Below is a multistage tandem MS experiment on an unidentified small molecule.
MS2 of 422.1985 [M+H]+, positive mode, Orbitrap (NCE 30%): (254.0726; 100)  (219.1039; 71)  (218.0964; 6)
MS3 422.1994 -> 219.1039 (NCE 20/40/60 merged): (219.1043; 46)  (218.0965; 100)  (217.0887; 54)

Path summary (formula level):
C25H29ClN3O+ -(C9H16ClN2O)-> C16H13N+
What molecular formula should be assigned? C25H28ClN3O
Propose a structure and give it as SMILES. c1ccc(Cn2c(CN3CCC(C(=O)NC4CC4)CC3)cc3ccccc32)cc1Cl
Name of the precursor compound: 1-({1-[(3-CHLOROPHENYL)METHYL]-1H-INDOL-2-YL}METHYL)-N-CYCLOPROPYLPIPERIDINE-4-CARBOXAMIDE
